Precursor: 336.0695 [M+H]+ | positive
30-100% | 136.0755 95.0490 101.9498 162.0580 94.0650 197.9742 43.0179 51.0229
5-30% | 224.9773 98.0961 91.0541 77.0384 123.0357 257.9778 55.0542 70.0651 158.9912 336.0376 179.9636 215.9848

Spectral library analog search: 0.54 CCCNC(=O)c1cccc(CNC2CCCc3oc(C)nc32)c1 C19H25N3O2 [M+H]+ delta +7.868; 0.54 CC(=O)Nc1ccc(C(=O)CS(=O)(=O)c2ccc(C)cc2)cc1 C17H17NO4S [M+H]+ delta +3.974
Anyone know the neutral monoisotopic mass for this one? 335.0628
Which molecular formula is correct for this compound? C16H14FNO4S
For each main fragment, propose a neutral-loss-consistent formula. 136.0755 C8H10NO+, 94.0650 C6H8N+, 43.0179 C2H3O+
Structure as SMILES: CC(=O)c1cccc(NC(=O)CS(=O)(=O)c2ccc(F)cc2)c1
Instrument: Orbitrap ID-X, MSn scans merged into one pseudo-MS2
CE: stepped or merged NCE 20/30/40/60
